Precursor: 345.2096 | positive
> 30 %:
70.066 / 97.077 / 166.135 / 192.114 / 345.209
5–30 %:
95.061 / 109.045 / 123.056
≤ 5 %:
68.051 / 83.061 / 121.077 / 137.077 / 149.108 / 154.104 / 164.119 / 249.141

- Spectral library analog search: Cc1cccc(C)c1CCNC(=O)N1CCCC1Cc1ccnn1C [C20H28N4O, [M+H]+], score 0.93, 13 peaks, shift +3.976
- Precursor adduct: [M+H]+
- neutral_monoisotopic_mass: 344.2012
- Candidate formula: C19H25FN4O
- Structural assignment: CC(Cc1ccccc1F)NC(=O)N1CCCC1Cc1ccnn1C
- Instrument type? Bruker timsTOF Pro 2
- Energy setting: 20/40/60 eV combined
- Collision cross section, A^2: 178.5
